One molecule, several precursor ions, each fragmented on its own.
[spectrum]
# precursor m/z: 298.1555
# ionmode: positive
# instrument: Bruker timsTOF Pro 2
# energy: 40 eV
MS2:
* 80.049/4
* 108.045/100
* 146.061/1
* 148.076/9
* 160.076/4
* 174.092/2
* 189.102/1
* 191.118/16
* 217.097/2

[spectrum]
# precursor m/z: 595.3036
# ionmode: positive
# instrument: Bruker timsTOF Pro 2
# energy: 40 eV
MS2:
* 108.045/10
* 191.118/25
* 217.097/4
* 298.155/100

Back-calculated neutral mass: 297.1482 from 298.1555 as [M+H]+; 297.1482 from 595.3036 as [2M+H]+.
1. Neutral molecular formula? C17H19N3O2
2. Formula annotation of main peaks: from the [2M+H]+ precursor, 298.155 C17H20N3O2+, 217.097 C12H13N2O2+, 191.118 C11H15N2O+, 108.045 C6H6NO+
3. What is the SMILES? c1ccc2n(c1=O)CC1CC2CN(C(=O)c2c[nH]cc2C)C1
